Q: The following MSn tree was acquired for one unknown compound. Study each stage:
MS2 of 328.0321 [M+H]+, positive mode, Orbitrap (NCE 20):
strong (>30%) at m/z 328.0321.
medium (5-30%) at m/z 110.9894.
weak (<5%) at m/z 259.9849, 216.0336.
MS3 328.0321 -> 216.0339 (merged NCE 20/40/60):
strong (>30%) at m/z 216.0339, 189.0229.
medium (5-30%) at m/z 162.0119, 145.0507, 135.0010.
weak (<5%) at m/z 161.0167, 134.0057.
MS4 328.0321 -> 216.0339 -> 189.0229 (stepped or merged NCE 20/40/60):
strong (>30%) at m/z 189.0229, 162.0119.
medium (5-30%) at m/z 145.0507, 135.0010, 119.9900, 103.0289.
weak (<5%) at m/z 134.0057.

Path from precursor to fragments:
C14H10N5OS2+ -(C5H4OS)-> C9H6N5S+ -(CHN)-> C8H5N4S+
Question: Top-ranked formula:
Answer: C14H9N5OS2
Question: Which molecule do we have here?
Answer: N-[4-([1,2,4]triazolo[3,4-b][1,3,4]thiadiazol-6-yl)phenyl]thiophene-2-carboxamide
Question: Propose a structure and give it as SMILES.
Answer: O=C(Nc1ccc(-c2nn3cnnc3s2)cc1)c1cccs1
